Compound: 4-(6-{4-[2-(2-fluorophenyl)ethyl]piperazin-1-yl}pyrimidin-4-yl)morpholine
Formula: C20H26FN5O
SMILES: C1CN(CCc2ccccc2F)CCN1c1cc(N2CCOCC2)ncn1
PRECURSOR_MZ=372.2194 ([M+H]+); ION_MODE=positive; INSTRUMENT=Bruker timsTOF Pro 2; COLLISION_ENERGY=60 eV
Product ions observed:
77.0398:5 93.0452:6 103.0548:18
119.0608:7 [C7H7N2+] 122.0720:8 123.0613:22 [C8H8F+]
135.0797:4 136.0842:18 137.0726:18
149.0836:19 163.0986:21 165.0901:4 [C8H11N3O+]
175.0991:3 180.1138:4 189.1143:5
193.1094:33 [C9H13N4O+] 205.1097:5 [C10H13N4O+] 207.1249:100 [C10H15N4O+]
233.1404:30 [C12H17N4O+] 235.1563:7 [C12H19N4O+]
